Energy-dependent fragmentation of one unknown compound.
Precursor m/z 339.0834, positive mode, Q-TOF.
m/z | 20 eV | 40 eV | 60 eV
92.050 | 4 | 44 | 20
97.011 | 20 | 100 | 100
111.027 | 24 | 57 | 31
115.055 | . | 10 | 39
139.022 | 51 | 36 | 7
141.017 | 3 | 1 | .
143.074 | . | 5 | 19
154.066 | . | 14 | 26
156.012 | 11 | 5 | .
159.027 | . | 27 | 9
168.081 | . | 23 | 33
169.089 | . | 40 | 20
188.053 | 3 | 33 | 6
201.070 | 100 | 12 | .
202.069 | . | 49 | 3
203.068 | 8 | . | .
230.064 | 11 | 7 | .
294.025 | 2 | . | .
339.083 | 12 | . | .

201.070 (C8H13N2O2S+) is most intense at low collision energy but is overtaken by 97.011 (C5H5S+) at high collision energy.
Adduct	[M+H]+
Fragments	230.064 C13H12NOS+, 202.069 C12H12NS+, 201.070 C8H13N2O2S+, 156.012 C6H6NO2S+, 139.022 C7H7OS+, 111.027 C6H7S+, 97.011 C5H5S+, 92.050 C6H6N+
Formula	C15H18N2O3S2
Name	N-[3-(dimethylsulfamoyl)phenyl]-3-(thiophen-3-yl)propanamide
Smiles	CN(C)S(=O)(=O)c1cccc(NC(=O)CCc2ccsc2)c1
